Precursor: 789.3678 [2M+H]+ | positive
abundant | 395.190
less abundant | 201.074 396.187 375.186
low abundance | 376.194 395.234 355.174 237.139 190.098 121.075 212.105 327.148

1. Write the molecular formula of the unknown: C19H24F2N4O3
2. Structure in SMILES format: CCOc1cc(CN(C)C(=O)NC2CCc3[nH]ncc3C2)ccc1OC(F)F
3. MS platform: Bruker timsTOF Pro 2
4. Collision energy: stepped 20/40/60 eV
5. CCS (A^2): 260.3
